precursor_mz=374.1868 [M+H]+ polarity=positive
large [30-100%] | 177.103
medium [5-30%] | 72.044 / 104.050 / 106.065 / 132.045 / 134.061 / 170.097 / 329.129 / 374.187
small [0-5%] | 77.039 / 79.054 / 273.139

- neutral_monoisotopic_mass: 373.1790
- Which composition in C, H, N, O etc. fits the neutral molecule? C23H23N3O2
- Assign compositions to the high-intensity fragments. 329.129 C21H17N2O2+, 177.103 C10H13N2O+, 132.045 C8H6NO+
- Which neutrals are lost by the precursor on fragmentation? C2H7N (dimethylamine or ethylamine) to 329.129
- Characteristic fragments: 77.039 = phenyl
- Which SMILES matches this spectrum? CN(C)C(=O)c1cccc(NCC(=O)Nc2ccccc2-c2ccccc2)c1
- Library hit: 3-{[({[1,1'-biphenyl]-2-yl}carbamoyl)methyl]amino}-N,N-dimethylbenzamide
- Instrument: Bruker timsTOF Pro 2
- Energy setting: 20/40/60 eV combined
- Collision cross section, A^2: 189.0
